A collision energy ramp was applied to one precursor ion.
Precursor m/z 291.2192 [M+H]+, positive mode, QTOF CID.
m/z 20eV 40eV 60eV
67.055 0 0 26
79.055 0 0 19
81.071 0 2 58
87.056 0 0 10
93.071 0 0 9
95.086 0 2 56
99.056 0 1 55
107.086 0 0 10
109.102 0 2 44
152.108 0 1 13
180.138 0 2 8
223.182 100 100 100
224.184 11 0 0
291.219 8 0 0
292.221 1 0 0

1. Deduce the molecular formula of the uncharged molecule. C16H26N4O
2. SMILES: O=C(NCCn1ccnc1)N1CCC2(CCCCC2)CC1
3. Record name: N-[2-(1H-imidazol-1-yl)ethyl]-3-azaspiro[5.5]undecane-3-carboxamide
